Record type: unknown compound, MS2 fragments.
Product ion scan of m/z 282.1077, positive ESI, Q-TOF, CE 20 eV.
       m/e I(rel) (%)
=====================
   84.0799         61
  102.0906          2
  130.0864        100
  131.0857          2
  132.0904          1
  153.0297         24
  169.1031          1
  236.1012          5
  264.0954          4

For [M+H]+ the neutral molecule weighs 282.1077 - 1.0073 = 281.1004.
Candidates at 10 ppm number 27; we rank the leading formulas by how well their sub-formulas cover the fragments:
C7H16ClN7O3 +0.4 ppm, 99%
C12H15N3O5 -2.7 ppm, 99%
C11H21FNO2PS -3.7 ppm, 99%
C9H16FN3O6 -6.7 ppm, 99%
C10H20NO6P -8.5 ppm, 98%
Fragment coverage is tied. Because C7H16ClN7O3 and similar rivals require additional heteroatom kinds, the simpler C12H15N3O5 is chosen (-2.7 ppm; RDBE 7).
Peak-by-peak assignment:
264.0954 C12H14N3O4+, loss of water (H2O)
236.1012 C11H14N3O3+, loss of formic acid (or H2O + CO) (CH2O2)
153.0297 C6H5N2O3+, loss of C6H11NO2
130.0864 C6H12NO2+, loss of C6H4N2O3
84.0799 C5H10N+, loss of C7H6N2O5
Proposed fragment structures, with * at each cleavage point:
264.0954 *C(=O)C(C)N(C(=O)c1c[nH]c(=O)n(C)c1=O)C1CC1
236.1012 *C(C)N(C(=O)c1c[nH]c(=O)n(C)c1=O)C1CC1
153.0297 *C(=O)c1c[nH]c(=O)n(C)c1=O
130.0864 *N(C1CC1)C(C)C(=O)O
The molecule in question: 2-[N-cyclopropyl-1-(3-methyl-2,4-dioxo-1,2,3,4-tetrahydropyrimidin-5-yl)formamido]propanoic acid (C12H15N3O5), SMILES CC(C(=O)O)N(C(=O)c1c[nH]c(=O)n(C)c1=O)C1CC1.
